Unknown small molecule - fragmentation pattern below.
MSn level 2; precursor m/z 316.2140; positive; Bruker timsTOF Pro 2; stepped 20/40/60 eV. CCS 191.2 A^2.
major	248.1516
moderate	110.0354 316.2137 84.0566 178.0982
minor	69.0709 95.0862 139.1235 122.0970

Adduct [M+H]+ -> M = 316.2140 - 1.0073 = 315.2067 Da
Candidate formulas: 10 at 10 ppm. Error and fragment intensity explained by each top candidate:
C14H26FN5O2 -1.0 ppm, 15%
C17H25N5O +2.6 ppm, 89%
C15H30N3O2P -2.7 ppm, 15%
C17H33NS2 +4.1 ppm, 73%
m/z 110.0354 fits C17H25N5O (as C4H4N3O+) and rules out C17H33NS2.
Fragments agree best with C17H25N5O, which has 8 rings plus double bonds and a +2.6 ppm error.
Proposed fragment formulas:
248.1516 C12H18N5O+, loss of C5H8
178.0982 C9H12N3O+, loss of C8H14N2
110.0354 C4H4N3O+, loss of C13H22N2
84.0566 C3H6N3+, loss of C14H20N2O
69.0709 C5H9+, loss of C12H17N5O
Proposed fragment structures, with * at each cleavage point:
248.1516 *n1cc(NC(=O)NCC2CCC(C#N)CC2)cn1
178.0982 *C(=O)Nc1cnn(C(C)C2CC2)c1
110.0354 *C(=O)Nc1cnn(*)c1
84.0566 *Nc1cnn(*)c1
Conclusion: 1-[(4-cyanocyclohexyl)methyl]-3-[1-(1-cyclopropylethyl)-1H-pyrazol-4-yl]urea, C17H25N5O, CC(C1CC1)n1cc(NC(=O)NCC2CCC(C#N)CC2)cn1.
